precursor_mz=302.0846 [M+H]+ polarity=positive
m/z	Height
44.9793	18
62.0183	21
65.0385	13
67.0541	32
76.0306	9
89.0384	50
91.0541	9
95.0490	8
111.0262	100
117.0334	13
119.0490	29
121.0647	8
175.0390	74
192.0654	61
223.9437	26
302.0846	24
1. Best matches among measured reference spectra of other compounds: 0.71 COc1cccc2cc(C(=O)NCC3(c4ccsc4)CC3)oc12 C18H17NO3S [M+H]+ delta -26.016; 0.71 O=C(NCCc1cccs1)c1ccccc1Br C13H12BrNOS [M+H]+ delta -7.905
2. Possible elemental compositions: C7H17FN5O3PS (-0.2 ppm), C16H15NO3S (+0.2 ppm), C10H16N5O2PS (+3.6 ppm), C9H9F6N5 (+3.7 ppm), C9H18ClFN3O3P (+4.9 ppm); 24 CHNOPSFCl formulas within 5 ppm
3. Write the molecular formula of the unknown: C16H15NO3S
4. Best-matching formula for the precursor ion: C16H16NO3S+
5. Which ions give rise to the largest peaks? 192.0654 C10H10NO3+; 175.0390 C10H7O3+; 119.0490 C8H7O+; 111.0262 C6H7S+; 89.0384 C7H5+
6. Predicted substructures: amide, methoxy, benzene ring, furan, thiophene
7. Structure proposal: COc1cccc2cc(C(=O)NCCc3ccsc3)oc12
8. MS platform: Orbitrap ID-X, MSn scans merged into one pseudo-MS2
9. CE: NCE 20/30/40/60 merged
